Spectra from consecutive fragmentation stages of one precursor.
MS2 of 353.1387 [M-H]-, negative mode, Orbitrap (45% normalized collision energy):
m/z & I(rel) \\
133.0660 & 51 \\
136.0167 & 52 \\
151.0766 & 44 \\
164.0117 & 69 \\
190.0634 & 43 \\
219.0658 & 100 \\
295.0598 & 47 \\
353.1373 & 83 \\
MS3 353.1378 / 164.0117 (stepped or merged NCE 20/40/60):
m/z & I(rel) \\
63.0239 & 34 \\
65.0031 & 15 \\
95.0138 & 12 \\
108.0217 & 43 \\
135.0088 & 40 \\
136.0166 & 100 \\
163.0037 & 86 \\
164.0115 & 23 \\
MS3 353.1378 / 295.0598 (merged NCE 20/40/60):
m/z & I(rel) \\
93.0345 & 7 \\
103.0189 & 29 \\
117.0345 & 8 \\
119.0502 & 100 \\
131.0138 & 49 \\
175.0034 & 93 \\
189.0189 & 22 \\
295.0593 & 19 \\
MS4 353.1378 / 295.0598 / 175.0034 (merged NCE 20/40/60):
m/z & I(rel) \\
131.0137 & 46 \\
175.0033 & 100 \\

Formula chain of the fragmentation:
C21H21O5-, minus C13H17O gives C8H4O4-
C21H21O5-, minus C4H10 gives C17H11O5-, minus C8H8O gives C9H3O4-
Predicted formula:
C21H22O5
Propose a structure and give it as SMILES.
COc1ccc(C2CC(=O)c3c(cc(O)c(CC=C(C)C)c3O)O2)cc1
Chemical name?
5,7-dihydroxy-2-(4-methoxyphenyl)-6-(3-methylbut-2-enyl)-2,3-dihydrochromen-4-one
